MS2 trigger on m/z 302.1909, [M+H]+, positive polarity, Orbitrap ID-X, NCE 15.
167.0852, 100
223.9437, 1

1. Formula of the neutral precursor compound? C22H23N
2. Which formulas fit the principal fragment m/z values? 167.0852 C13H11+
3. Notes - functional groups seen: secondary amine, benzene ring
4. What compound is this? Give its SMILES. CC(Cc1ccccc1)NC(c1ccccc1)c1ccccc1
5. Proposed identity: N-Benzhydryl-alpha-methylphenethylamine
